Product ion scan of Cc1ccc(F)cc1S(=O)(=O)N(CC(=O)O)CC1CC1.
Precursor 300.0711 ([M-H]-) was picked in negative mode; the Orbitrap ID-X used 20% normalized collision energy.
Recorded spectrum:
n, m/z, relative abundance, label
1, 64.9698, 10, HO2S-
2, 109.0456, 2, C7H6F-
3, 173.0069, 100, 
4, 242.0650, 5, C11H13FNO2S-
5, 300.0706, 15, C13H15FNO4S-
